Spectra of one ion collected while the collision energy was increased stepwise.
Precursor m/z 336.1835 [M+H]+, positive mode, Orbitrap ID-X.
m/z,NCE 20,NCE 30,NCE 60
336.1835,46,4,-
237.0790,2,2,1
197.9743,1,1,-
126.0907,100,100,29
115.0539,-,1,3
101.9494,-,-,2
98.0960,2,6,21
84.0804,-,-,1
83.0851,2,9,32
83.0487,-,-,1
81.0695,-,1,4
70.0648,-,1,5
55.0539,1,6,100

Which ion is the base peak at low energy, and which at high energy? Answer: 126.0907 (C7H12NO+) and 55.0539 (C4H7+), respectively.
{"fragments": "126.0907 C7H12NO+, 98.0960 C6H12N+, 83.0851 C6H11+, 55.0539 C4H7+", "formula": "C18H26ClN3O", "smiles": "Cc1ccc(N2CCN(C(=O)N3CCCCCC3)CC2)cc1Cl"}
